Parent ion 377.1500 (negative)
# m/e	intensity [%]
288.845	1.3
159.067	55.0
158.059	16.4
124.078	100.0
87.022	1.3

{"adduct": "[M+Cl]-", "neutral_mass": "342.1804", "formula": "C17H22N6O2", "fragments": "159.067 C8H7N4-, 124.078 C7H10NO-", "groups": "amide, urea, pyridine, pyrazole", "name": "N-methyl-4-({[6-(1H-pyrazol-1-yl)pyridin-3-yl]carbamoyl}amino)cyclohexane-1-carboxamide", "smiles": "CNC(=O)C1CCC(NC(=O)Nc2ccc(-n3cccn3)nc2)CC1", "instrument": "Bruker timsTOF Pro 2", "collision_energy": "60 eV", "ccs": "194.8"}
